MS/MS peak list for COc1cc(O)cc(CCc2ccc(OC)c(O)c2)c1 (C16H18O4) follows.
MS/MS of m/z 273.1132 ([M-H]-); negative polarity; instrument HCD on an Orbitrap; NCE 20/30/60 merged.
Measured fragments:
S above 30% of base peak at m/z 121.0291, 258.0887, 273.1123.
M 5-30% at m/z 93.0341, 122.0369, 136.0525, 151.0396, 191.0344.
